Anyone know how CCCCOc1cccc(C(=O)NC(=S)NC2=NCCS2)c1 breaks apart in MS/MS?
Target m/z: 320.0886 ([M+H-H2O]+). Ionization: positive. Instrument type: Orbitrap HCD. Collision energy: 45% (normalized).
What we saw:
Product m/z	rel. int.	Ion
261.105	100
86.006	54	C3H4NS+
176.107	44	C11H14NO+
144.989	37	C4H5N2S2+
320.088	33	C15H18N3OS2+
205.043	20	C10H9N2OS+
120.044	15	C7H6NO+
264.026	12	C11H10N3OS2+
184.993	9
235.090	5	C12H15N2OS+
58.995	3	C2H3S+
59.990	3	CH2NS+
179.027	2	C8H7N2OS+
